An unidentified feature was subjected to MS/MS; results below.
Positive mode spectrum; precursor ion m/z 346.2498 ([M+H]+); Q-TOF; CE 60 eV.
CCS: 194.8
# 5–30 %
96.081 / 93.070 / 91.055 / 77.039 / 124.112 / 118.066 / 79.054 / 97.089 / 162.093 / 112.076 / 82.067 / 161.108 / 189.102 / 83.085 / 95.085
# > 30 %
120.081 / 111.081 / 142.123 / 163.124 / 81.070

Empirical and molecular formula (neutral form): C20H31N3O2. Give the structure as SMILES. CC1(CNCCC(=O)N2CCN(c3ccccc3)CC2)CCOCC1. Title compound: 3-{[(4-methyloxan-4-yl)methyl]amino}-1-(4-phenylpiperazin-1-yl)propan-1-one.
